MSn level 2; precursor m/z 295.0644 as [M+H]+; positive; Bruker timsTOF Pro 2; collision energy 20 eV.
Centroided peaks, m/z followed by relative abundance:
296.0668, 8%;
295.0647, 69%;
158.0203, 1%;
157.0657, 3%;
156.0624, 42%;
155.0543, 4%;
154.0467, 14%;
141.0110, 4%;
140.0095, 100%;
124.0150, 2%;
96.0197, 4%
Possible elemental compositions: C13H12FN2O3P (+0.6 ppm), C12H8F2N4O3 (+2.3 ppm), C7H9ClF2N8O (+5.2 ppm), C6H17Cl2FN6S (-8.6 ppm); 59 CHNOPSFCl formulas within 10 ppm
Provide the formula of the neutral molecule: C12H8F2N4O3
What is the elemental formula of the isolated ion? C12H9F2N4O3+
Candidate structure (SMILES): O=C(c1n[nH]cc1[N+](=O)[O-])N1CCc2c(F)cc(F)cc21
Compound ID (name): 4,6-difluoro-1-(4-nitro-1H-pyrazole-3-carbonyl)-2,3-dihydro-1H-indole
